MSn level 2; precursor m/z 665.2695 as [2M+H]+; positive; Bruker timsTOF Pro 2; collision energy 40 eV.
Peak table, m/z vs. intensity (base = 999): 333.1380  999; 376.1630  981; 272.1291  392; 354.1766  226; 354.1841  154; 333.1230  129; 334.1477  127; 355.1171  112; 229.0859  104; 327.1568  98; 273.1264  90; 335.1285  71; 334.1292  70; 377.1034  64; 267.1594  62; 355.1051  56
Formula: C16H20N4O2S
Fragments: 333.1380 C16H21N4O2S+
Smiles: c1cn(CCC#N)nc1NS(=O)(=O)c1ccc(CC)c(CC)c1
Name: N-[1-(2-cyanoethyl)-1H-pyrazol-3-yl]-3,4-diethylbenzene-1-sulfonamide
